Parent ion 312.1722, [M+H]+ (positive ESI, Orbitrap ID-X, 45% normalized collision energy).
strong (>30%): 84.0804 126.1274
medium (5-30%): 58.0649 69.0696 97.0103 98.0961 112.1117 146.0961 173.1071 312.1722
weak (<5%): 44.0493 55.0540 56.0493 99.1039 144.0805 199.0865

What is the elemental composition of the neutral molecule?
C17H26ClNO2
Output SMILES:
Cc1cc(Cl)ccc1OCCOCCN1CCC(C)CC1
